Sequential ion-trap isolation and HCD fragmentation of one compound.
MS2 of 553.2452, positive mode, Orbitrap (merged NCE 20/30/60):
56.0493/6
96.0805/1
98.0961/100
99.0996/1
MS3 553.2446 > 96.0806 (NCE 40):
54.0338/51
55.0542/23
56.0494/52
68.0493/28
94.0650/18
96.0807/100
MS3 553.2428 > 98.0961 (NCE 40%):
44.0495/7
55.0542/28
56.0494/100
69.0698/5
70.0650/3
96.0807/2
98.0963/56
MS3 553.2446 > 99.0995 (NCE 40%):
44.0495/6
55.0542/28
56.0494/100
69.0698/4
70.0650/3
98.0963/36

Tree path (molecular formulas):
C32H33N4O5+ -(C26H23N3O5)-> C6H10N+
C32H33N4O5+ -(C26H21N3O5)-> C6H12N+
1. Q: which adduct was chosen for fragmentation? [M+H]+
2. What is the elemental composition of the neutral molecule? C32H32N4O5
3. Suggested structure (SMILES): Cc1ccc(NC(=O)c2ccc3c(c2)OCCO3)cc1NC(=O)c1ccc2nc(OCCN3CCCC3)ccc2c1
